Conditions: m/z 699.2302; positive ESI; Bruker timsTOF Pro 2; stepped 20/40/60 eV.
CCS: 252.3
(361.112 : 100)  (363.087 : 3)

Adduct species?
[2M+Na]+
Give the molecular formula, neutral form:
C15H19FN4O2S
Unsaturation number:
8
